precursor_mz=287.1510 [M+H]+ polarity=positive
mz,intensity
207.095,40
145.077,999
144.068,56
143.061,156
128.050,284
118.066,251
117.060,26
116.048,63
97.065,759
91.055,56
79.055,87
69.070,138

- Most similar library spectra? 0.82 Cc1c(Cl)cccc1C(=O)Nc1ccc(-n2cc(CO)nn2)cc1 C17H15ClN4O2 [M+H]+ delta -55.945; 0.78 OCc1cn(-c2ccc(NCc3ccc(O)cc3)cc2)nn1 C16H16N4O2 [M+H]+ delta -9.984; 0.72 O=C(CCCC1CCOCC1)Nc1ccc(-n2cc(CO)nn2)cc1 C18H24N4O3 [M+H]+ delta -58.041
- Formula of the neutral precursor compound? C15H18N4O2
- Precursor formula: C15H19N4O2+
- Top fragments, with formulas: 143.061 C9H7N2+, 128.050 C9H6N+, 118.066 C8H8N+, 97.065 C6H9O+, 69.070 C5H9+
- Sum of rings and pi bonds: 9
- Name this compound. (1S)-N-{4-[4-(hydroxymethyl)-1H-1,2,3-triazol-1-yl]phenyl}-2,2-dimethylcyclopropane-1-carboxamide
- Inferred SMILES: CC1(C)CC1C(=O)Nc1ccc(-n2cc(CO)nn2)cc1
- MS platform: Bruker timsTOF Pro 2
- CE: 40 eV
- CCS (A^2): 179.3
